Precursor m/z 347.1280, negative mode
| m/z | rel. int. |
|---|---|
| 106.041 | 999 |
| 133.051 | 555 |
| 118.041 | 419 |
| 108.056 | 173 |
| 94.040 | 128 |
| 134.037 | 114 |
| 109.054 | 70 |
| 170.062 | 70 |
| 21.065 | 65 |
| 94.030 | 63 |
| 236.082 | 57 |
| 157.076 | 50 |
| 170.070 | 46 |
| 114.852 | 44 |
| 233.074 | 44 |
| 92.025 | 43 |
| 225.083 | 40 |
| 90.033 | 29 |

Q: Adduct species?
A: [M-H]-
Q: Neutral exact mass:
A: 348.1353
Q: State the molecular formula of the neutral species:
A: C17H21ClN4O2
Q: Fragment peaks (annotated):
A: 236.082 C14H10N3O-; 170.062 C11H8NO-; 133.051 C6H5N4-; 118.041 C6H4N3-; 108.056 C5H6N3-; 106.041 C5H4N3-; 94.040 C4H4N3-; 94.030 C5H4NO-
Q: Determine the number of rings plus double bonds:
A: 9
Q: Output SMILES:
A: C(=O)(c1ccc(C(C)C)c(Cl)c1)N1CC(OC)CC1c1ncn[nH]1
Q: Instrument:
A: Bruker timsTOF Pro 2
Q: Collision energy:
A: 60 eV
Q: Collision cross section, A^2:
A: 189.3
